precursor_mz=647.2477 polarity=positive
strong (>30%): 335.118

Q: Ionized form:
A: [2M+Na]+
Q: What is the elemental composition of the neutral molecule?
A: C15H18F2N2O3
Q: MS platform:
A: Bruker timsTOF Pro 2
Q: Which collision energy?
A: 40 eV
Q: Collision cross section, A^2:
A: 233.3
